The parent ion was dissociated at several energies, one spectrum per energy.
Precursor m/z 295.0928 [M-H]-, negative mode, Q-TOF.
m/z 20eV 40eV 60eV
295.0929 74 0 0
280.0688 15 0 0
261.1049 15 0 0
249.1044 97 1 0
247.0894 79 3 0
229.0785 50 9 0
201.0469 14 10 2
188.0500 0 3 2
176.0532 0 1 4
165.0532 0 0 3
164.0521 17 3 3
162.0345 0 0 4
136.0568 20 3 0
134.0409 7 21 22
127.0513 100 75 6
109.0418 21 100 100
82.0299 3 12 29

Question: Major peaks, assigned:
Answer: 280.0688 C13H13FN2O2S-; 249.1044 C13H14FN2O2-; 247.0894 C13H12FN2O2-; 229.0785 C13H10FN2O-; 201.0469 C11H6FN2O-; 164.0521 C9H7FNO-; 136.0568 C8H7FN-; 134.0409 C8H5FN-
Question: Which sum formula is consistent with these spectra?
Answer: C14H17FN2O2S
Question: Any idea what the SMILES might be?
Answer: CSCc1cc(F)ccc1CNC(=O)C1CCC(=O)N1
